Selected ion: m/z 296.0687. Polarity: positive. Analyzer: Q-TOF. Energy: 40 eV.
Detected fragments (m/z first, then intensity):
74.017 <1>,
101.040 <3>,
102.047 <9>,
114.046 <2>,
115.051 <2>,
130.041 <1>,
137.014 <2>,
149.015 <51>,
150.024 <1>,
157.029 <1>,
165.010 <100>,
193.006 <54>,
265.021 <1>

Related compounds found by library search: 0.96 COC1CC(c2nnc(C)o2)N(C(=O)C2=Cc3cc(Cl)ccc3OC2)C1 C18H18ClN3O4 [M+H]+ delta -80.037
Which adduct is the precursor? [M+H]+
Which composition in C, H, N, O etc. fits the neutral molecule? C14H14ClNO4
Rings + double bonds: 8
Q: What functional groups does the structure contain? carboxylic acid; amide; benzene ring; aryl chloride
Chemical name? 2-[1-(6-chloro-2H-chromen-3-yl)-N-methylformamido]propanoic acid
Molecular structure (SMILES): C1Oc2ccc(Cl)cc2C=C1C(=O)N(C)C(C)C(=O)O
